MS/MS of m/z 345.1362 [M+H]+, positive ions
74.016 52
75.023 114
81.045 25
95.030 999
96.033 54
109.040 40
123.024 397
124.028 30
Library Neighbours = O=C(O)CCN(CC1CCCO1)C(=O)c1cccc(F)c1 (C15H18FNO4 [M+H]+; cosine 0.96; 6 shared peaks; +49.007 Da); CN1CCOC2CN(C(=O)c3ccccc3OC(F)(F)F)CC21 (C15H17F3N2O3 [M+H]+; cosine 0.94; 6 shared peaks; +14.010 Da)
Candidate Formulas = C16H25Cl2F3 (+1.1 ppm), C17H17FN4O3 (+1.3 ppm), C13H13FN10O (+9.1 ppm); 73 CHNOPSFCl formulas within 10 ppm
Formula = C17H17FN4O3
Smiles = COc1ccc(C(=O)N2CCN(C(=O)c3cccc(F)c3)CC2)nn1
Instrument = Bruker timsTOF Pro 2
Collision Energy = 60 eV
Ccs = 177.3
